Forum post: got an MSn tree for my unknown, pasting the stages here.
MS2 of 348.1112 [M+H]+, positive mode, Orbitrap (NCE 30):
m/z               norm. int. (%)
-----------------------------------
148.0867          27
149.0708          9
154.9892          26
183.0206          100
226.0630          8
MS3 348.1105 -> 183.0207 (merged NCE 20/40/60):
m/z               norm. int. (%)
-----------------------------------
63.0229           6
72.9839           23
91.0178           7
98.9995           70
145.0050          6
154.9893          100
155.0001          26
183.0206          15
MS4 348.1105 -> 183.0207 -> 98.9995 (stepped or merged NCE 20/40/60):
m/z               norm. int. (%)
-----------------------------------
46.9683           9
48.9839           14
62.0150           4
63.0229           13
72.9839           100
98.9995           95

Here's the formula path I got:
C17H19ClN3O3+ -(C8H11N3O)-> C9H8ClO2+ -(C4H4O2)-> C5H4Cl+
- Based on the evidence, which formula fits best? C17H18ClN3O3
- Assigned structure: CCOc1ccc(C(=O)NCCNC(=O)c2ccccn2)cc1Cl
